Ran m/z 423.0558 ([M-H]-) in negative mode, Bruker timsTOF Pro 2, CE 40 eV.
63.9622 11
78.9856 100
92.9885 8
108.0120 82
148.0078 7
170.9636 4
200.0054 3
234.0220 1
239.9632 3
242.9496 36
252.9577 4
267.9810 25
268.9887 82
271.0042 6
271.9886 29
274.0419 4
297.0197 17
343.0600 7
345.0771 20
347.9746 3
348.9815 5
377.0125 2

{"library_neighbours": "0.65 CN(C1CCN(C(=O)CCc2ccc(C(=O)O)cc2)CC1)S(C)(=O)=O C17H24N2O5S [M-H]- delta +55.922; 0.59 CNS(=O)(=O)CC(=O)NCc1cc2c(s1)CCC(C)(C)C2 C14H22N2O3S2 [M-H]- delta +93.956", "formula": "C16H22Cl2N2O5S", "precursor_ion": "C16H21Cl2N2O5S-", "fragments": "271.9886 C11H8Cl2NO3-, 108.0120 C2H6NO2S-, 78.9856 CH3O2S-", "groups": "ester, amide, sulfonamide, benzene ring, aryl chloride", "smiles": "c1(C(C(=O)OCC)N(CC)C(=O)CN(C)S(C)(=O)=O)cc(Cl)cc(Cl)c1"}
